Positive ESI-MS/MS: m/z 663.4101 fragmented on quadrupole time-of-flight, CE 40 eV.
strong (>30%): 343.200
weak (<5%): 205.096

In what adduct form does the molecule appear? [2M+Na]+
Determine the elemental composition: C18H28N2O3
Assigned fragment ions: 343.200 C18H28N2NaO3+
Identify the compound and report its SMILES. O=C1CCCCCN1CC(=O)N1CC2(CCOCC2)C1C1CC1
